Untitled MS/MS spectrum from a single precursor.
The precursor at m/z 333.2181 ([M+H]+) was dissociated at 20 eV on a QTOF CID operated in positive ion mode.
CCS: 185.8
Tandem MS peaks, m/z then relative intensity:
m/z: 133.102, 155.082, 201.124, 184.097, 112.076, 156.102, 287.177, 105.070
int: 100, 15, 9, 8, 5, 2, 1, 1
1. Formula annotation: C19H28N2O3
2. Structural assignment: O=C(NC(C)c1cc(C)ccc1C)C1CCN(C(=O)OCC)CC1
